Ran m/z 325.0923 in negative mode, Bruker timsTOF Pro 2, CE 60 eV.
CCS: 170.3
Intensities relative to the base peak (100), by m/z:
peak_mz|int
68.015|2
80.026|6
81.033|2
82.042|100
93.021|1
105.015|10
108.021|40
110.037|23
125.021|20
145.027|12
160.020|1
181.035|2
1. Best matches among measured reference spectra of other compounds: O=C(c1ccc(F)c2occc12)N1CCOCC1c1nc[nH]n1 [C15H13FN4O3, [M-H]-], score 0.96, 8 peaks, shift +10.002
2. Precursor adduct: [M-H]-
3. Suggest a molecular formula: C14H13F3N4O2
4. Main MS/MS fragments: 145.027 C7H4F3-, 125.021 C7H3F2-, 108.021 C4H2N3O-, 105.015 C7H2F-, 80.026 C3H2N3-
5. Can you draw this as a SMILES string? O=C(c1ccc(C(F)F)c(F)c1)N1CCOCC1c1nc[nH]n1
6. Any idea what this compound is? 4-[4-(difluoromethyl)-3-fluorobenzoyl]-3-(1H-1,2,4-triazol-3-yl)morpholine
